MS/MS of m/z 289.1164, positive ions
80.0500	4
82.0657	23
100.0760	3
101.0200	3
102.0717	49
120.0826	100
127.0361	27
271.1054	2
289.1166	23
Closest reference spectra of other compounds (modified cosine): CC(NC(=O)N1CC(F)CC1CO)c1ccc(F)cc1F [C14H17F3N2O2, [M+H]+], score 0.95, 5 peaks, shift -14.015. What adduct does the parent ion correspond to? [M+H]+. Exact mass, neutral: 288.1086. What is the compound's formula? C13H15F3N2O2. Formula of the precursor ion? C13H16F3N2O2+. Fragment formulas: 120.0826 C5H11FNO+; 102.0717 C5H9FN+; 100.0760 C5H10NO+; 82.0657 C5H8N+; 80.0500 C5H6N+. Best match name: N-[(3,4-difluorophenyl)methyl]-4-fluoro-2-(hydroxymethyl)pyrrolidine-1-carboxamide. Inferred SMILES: O=C(NCc1ccc(F)c(F)c1)N1CC(F)CC1CO. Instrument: Bruker timsTOF Pro 2. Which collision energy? 20/40/60 eV combined. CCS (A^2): 164.3.
